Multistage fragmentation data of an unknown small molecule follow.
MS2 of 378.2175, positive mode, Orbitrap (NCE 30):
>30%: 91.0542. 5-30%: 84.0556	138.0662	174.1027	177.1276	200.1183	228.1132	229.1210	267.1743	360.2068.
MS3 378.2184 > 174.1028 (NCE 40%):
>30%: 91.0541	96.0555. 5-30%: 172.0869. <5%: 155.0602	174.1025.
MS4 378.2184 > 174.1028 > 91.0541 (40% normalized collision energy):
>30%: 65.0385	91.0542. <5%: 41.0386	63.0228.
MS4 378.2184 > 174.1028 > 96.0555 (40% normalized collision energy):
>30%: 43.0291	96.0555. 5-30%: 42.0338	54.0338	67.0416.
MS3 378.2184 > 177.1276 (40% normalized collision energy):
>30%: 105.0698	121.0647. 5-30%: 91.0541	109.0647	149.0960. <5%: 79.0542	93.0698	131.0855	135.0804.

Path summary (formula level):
C23H28N3O2+ -(C13H16O2)-> C10H12N3+ -(C3H5N3)-> C7H7+
C23H28N3O2+ -(C13H16O2)-> C10H12N3+ -(C6H6)-> C4H6N3+
C23H28N3O2+ -(C11H11N3O)-> C12H17O+
1. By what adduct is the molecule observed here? [M+H]+
2. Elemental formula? C23H27N3O2
3. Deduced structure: Cc1ccc(C(C)C)c(OC(C)C(=O)Nc2ccnn2Cc2ccccc2)c1
